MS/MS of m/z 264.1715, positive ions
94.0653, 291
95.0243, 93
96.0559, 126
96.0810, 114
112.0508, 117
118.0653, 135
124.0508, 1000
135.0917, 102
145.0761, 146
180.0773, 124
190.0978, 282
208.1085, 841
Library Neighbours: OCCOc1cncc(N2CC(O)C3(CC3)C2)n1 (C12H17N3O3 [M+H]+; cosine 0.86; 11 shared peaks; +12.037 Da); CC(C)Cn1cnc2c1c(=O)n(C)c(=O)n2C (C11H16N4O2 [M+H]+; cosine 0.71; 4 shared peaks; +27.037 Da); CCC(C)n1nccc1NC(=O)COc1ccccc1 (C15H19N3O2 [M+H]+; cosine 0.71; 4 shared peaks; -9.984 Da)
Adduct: [M+H]+
Formula: C14H21N3O2
Fragments: 208.1085 C10H14N3O2+, 124.0508 C5H6N3O+, 94.0653 C6H8N+
Neutral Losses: C4H8 (butene) to 208.1085
Rdbe: 6
Groups: alcohol; pyrrolidine
Smiles: n1c(OCC(C)C)cncc1N1CC(O)C2(CC2)C1
Instrument: Bruker timsTOF Pro 2
Collision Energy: 40 eV
Ccs: 169.5
